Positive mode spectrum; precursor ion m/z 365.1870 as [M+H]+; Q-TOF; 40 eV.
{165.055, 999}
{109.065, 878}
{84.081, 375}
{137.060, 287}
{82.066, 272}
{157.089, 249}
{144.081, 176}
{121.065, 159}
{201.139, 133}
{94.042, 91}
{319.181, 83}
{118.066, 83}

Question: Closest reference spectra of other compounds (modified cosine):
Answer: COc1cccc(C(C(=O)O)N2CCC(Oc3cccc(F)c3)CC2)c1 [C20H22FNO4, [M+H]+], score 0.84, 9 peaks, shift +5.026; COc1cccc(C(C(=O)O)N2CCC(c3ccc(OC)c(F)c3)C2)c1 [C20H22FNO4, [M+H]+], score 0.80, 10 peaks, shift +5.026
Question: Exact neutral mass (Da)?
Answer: 364.1787
Question: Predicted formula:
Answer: C22H24N2O3
Question: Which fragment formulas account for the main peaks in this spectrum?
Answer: 165.055 C9H9O3+; 157.089 C11H11N+; 144.081 C10H10N+; 137.060 C8H9O2+; 121.065 C8H9O+; 109.065 C7H9O+; 84.081 C5H10N+; 82.066 C5H8N+
Question: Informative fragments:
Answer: 84.081 = tetrahydropyridinium (piperidine type)
Question: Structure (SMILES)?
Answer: COc1cccc(C(C(=O)O)N2CCC(c3c[nH]c4ccccc34)CC2)c1
